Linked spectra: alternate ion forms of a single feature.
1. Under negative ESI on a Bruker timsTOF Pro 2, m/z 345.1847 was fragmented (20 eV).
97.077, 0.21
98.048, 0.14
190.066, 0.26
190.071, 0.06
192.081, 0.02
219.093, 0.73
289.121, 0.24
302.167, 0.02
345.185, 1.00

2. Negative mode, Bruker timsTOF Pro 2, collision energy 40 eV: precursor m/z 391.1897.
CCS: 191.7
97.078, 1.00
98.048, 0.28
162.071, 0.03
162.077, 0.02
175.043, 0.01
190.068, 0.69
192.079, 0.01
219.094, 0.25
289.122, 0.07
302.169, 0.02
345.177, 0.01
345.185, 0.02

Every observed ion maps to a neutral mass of 346.1920 from 345.1847 as [M-H]-, 346.1915 from 391.1897 as [M+HCOO]-.
Formula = C17H23FN6O
Fragments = from the [M+HCOO]- precursor, 289.122 C13H14FN6O-; 219.094 C12H12FN2O-; 190.068 C11H9FNO-; 98.048 C2H4N5-; 97.078 C5H9N2-
Smiles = CCCCn1nnnc1CNC(=O)NCC1(c2cccc(F)c2)CC1
